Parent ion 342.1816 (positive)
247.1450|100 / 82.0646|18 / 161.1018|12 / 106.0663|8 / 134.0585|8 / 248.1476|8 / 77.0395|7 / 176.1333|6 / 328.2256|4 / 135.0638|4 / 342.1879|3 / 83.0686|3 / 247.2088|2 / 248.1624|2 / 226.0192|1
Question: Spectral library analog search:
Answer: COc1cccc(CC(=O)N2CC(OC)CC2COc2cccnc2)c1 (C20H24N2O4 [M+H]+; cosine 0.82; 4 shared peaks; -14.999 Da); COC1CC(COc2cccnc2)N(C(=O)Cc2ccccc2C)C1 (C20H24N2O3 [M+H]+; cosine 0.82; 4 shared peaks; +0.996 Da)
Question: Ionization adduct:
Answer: [M+H]+
Question: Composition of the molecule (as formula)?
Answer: C19H23N3O3
Question: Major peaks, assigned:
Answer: 247.1450 C14H19N2O2+; 176.1333 C11H16N2+; 106.0663 C7H8N+; 82.0646 C5H8N+; 77.0395 C6H5+
Question: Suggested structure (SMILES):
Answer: COC1CC(COc2cccnc2)N(C(=O)Cc2ccncc2C)C1
Question: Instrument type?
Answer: Bruker timsTOF Pro 2
Question: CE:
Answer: stepped 20/40/60 eV
Question: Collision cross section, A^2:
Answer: 203.0
